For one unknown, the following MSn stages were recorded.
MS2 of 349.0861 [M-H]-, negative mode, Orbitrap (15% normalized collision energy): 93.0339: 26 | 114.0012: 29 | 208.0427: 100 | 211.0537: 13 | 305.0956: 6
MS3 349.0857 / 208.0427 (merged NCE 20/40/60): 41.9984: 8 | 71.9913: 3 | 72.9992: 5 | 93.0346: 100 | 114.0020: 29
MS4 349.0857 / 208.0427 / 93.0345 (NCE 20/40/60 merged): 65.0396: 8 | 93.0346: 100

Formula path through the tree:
C16H17N2O5S-, minus C6H7NO3 gives C10H10NO2S-, minus C4H5NOS gives C6H5O-
{"formula": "C16H18N2O5S", "np_class": "Amino acids and Peptides > β-lactams", "name": "penicillin v", "smiles": "CC1(C)SC2C(NC(=O)COc3ccccc3)C(=O)N2C1C(=O)O", "reported_from": "Sarocladium strictum"}
